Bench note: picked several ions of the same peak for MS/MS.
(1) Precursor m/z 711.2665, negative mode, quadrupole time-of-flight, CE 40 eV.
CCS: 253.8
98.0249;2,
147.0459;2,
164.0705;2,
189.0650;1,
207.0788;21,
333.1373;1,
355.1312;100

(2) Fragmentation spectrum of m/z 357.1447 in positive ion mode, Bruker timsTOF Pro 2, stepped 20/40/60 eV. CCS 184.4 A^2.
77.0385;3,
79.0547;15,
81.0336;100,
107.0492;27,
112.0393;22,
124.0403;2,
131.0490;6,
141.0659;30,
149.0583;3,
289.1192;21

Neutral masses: 356.1369 from 711.2665 as [2M-H]-; 356.1374 from 357.1447 as [M+H]+.
What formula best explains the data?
C19H20N2O5
What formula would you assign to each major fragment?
from the [2M-H]- precursor, 355.1312 C19H19N2O5-; 207.0788 C10H11N2O3-
What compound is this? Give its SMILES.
O=C(O)CC(NC(=O)C1CC(=O)N(Cc2ccco2)C1)c1ccccc1
